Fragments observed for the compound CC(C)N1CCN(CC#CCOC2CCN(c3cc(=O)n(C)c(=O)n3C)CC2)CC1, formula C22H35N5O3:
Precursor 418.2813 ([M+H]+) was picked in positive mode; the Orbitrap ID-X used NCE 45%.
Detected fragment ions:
strong (>30%): 418.2814 [C22H36N5O3+] 376.2342 [C19H30N5O3+] 148.1116 [C10H14N+] 141.1382 [C8H17N2+] 99.0912 [C5H11N2+]
medium (5-30%): 222.1240 [C11H16N3O2+] 126.1147 [C7H14N2+] 113.1070 [C6H13N2+] 98.0960 [C6H12N+] 86.0959 [C5H12N+] 84.0803 [C5H10N+] 84.0677 [C4H8N2+] 72.0804 [C4H10N+] 70.0648 [C4H8N+]
